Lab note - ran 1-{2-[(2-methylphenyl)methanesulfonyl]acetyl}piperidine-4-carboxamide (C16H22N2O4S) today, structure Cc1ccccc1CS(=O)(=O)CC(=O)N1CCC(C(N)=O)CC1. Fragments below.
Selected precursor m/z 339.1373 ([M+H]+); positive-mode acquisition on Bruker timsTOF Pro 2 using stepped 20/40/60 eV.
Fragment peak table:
77.0383 (92), 79.0544 (38), 103.0553 (36), 105.0699 (999), 112.0752 (98), 169.0978 (25)
CCS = 173.0
